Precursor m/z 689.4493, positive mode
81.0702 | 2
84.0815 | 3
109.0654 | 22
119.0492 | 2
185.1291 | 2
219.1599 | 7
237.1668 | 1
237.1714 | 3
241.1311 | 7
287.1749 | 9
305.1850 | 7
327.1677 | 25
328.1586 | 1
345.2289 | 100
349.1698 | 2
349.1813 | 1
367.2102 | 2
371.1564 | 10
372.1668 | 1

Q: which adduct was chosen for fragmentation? [2M+H]+
Assigned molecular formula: C19H28N4O2
Total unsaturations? 8
Can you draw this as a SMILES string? CCn1cc(CC(=O)NC2CCN(C(=O)C34CCCC3C4)CC2)cn1
Instrument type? Bruker timsTOF Pro 2
Which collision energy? 40 eV
CCS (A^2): 260.0
